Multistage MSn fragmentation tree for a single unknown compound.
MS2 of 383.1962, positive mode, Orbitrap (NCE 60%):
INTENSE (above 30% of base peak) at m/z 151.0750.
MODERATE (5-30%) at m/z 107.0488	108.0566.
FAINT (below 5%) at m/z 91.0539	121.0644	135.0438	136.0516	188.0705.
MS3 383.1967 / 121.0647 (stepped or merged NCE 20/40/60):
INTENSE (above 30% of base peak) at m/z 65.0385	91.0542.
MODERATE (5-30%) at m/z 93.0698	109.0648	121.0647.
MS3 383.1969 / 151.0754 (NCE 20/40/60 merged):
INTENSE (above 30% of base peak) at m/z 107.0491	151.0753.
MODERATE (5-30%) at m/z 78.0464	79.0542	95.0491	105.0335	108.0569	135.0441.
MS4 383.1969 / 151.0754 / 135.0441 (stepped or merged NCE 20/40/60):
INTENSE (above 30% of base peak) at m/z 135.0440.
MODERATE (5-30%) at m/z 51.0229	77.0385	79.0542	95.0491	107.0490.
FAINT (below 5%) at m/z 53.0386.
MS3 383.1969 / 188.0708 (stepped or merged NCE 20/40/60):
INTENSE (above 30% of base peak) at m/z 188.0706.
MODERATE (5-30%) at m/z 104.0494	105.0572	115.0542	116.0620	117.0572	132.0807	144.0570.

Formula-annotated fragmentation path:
C22H27N2O4+, minus C14H18N2O3 gives C8H9O+
C22H27N2O4+, minus C13H16N2O2 gives C9H11O2+, minus CH4 gives C8H7O2+
C22H27N2O4+, minus C11H17NO2 gives C11H10NO2+
Q: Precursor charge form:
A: [M+H]+
Q: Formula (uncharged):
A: C22H26N2O4
Q: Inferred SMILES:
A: CCN(Cc1ccc(OC)c(OC)c1)C(=O)c1ccc2c(c1)CCCC(=O)N2
